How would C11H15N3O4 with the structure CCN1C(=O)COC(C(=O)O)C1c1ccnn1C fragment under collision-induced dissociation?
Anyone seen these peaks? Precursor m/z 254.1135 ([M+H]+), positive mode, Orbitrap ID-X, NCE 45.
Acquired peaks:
strong (>30%): 100.075 83.060
medium (5-30%): 125.071 123.055 109.076 86.060 68.049 58.065 56.049
weak (<5%): 254.113 135.055 116.070 107.060 98.060 95.060 87.067 72.080 72.044 44.049 42.034
